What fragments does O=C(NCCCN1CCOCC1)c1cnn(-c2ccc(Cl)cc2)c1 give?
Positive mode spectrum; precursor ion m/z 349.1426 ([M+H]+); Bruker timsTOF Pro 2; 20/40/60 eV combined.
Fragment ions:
over 30%: m/z 205.017 [C10H6ClN2O+], 262.075 [C13H13ClN3O+], 349.143 [C17H22ClN4O2+]
5 to 30%: m/z 150.011
up to 5%: m/z 111.000 [C6H4Cl+], 138.011, 142.053 [C9H6N2+], 177.022 [C9H6ClN2+], 178.006, 179.008
CCS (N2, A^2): 188.6
